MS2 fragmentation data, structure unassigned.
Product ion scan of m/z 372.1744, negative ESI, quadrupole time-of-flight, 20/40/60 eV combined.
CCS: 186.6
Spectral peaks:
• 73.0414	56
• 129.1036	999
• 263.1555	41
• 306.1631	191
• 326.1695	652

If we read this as [M+HCOO]-, the neutral should be 372.1744 - 44.9982 = 327.1762 Da.
Mass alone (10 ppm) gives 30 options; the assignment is C16H23F2N3O2, error +1.1 ppm, RDBE 6.
Assigned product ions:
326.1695 C16H22F2N3O2-, loss of formic acid from the adduct (CH2O2)
129.1036 C6H13N2O-, loss of C11H11F2NO3
73.0414 C2H5N2O-, loss of C15H19F2NO3
Substructures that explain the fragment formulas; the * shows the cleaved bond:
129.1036 *NCC(=O)NC(C)(C)C
Our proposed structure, CCC(NC(=O)NCC(=O)NC(C)(C)C)c1cc(F)ccc1F, matches the formula C16H23F2N3O2.
